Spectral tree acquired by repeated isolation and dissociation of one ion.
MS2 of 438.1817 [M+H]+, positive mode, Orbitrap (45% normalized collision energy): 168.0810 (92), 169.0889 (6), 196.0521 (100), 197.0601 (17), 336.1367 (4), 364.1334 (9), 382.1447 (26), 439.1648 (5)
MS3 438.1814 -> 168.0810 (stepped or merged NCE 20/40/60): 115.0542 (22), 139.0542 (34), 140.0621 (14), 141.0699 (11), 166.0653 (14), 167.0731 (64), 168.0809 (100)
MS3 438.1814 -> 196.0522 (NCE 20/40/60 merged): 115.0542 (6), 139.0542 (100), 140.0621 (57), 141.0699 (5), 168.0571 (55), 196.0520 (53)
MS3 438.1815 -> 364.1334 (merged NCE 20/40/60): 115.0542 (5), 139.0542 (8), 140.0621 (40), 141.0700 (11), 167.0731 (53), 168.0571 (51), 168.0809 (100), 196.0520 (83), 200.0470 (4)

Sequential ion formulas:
C27H24N3O3+ -(C15H14N2O3)-> C12H10N+
C27H24N3O3+ -(C14H16N3O)-> C13H8O2+
C27H24N3O3+ -(C2H6N2O)-> C25H18NO2+
Formula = C27H23N3O3
Class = Benzene and substituted derivatives / Biphenyls and derivatives
Smiles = CN(Cc1cccc(-c2ccncc2)c1)C(=O)Oc1ccc(-c2ccc(C(N)=O)cc2)cc1
